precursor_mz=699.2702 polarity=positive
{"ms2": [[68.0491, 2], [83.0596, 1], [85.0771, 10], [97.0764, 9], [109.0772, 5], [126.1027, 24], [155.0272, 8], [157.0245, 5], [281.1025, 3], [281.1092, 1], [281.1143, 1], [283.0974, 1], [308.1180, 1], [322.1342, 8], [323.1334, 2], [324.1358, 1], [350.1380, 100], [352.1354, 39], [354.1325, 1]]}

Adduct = [2M+H]+
Formula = C16H20ClN5O2
Smiles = c1cc(CCC(=O)N2CC(N)C(n3ccnn3)C2)cc(Cl)c1OC
Instrument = Bruker timsTOF Pro 2
Collision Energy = stepped 20/40/60 eV
Ccs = 240.8
